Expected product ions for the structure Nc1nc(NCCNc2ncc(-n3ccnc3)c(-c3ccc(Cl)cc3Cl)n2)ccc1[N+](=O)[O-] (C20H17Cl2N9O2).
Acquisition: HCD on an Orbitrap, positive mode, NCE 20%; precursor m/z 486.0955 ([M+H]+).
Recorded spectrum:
m/z 109.063 intensidad 19 "C5H7N3+"
m/z 134.071 intensidad 11 "C7H8N3+"
m/z 135.078 intensidad 82 "C7H9N3+"
m/z 181.071 intensidad 14
m/z 306.030 intensidad 8
m/z 319.038 intensidad 4
m/z 332.046 intensidad 5 "C15H12Cl2N5+"
m/z 486.095 intensidad 100 "C20H18Cl2N9O2+"
